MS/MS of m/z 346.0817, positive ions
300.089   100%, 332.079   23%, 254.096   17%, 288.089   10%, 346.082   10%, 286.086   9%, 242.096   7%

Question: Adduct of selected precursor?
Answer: [M+H]+
Question: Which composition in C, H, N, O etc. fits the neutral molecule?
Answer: C19H11N3O4
Question: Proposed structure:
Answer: O=[N+]([O-])c1ccc2c(c1)nc(-c1ccccc1)c1cc([N+](=O)[O-])ccc12
Question: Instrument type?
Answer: Orbitrap ID-X
Question: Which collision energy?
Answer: NCE 45
